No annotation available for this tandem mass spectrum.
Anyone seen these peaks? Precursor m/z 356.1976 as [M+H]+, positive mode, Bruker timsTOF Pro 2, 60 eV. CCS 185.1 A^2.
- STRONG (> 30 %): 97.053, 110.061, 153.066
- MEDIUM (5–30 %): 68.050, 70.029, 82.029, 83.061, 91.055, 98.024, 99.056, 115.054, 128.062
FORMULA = C20H25N3O3
SMILES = Cc1cc(CCNC(=O)N2CC3(CCOCC3)C2c2ccccc2)on1
